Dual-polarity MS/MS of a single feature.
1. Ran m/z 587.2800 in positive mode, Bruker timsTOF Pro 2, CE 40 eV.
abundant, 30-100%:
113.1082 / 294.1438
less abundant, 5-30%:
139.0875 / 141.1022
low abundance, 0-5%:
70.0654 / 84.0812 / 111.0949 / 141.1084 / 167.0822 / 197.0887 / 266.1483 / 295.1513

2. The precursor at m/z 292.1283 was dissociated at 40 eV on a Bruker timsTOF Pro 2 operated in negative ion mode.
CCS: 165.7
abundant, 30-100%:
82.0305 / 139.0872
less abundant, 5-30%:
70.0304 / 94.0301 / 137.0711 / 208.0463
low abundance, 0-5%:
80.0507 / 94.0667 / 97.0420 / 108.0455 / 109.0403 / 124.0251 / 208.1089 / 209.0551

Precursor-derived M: 293.1364 from 587.2800 as [2M+H]+; 293.1356 from 292.1283 as [M-H]-.
formula	C12H18F3N3O2
fragments	from the [M-H]- precursor, 208.0463 C7H7F3N2O2-, 139.0872 C7H11N2O-, 137.0711 C7H9N2O-, 94.0301 C5H4NO-, 70.0304 C3H4NO-
smiles	CC(CC(F)(F)F)NC(=O)N1CCN(C2CC2)C(=O)C1
